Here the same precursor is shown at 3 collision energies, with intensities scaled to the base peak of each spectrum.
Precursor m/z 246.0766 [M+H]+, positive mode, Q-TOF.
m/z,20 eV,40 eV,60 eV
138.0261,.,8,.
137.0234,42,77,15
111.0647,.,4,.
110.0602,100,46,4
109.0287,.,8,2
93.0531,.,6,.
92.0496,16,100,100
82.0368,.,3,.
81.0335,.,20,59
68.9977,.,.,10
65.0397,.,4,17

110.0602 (C6H8NO+) dominates at low energy and 92.0496 (C6H6N+) at high energy.
Question: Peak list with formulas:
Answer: 137.0234 C7H5O3+; 110.0602 C6H8NO+; 92.0496 C6H6N+; 81.0335 C5H5O+; 65.0397 C5H5+
Question: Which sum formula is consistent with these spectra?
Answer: C13H11NO4
Question: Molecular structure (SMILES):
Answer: O=C(OCc1ccccn1)c1ccc(O)cc1O
